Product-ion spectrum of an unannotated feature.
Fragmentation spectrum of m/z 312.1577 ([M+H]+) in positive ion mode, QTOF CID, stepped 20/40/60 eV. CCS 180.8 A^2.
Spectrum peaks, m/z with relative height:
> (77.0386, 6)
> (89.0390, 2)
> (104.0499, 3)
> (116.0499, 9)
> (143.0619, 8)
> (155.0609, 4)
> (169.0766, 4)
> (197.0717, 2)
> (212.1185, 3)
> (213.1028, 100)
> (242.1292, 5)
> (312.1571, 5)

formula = C15H17N7O
smiles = C(NC(=O)c1cc(C(C)C)n(-c2ccccc2)n1)c1nnn[nH]1
